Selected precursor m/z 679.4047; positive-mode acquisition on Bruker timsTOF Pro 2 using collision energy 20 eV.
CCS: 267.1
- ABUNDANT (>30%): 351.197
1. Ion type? [2M+Na]+
2. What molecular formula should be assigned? C16H26F2N4O
3. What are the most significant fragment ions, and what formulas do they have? 351.197 C16H26F2N4NaO+
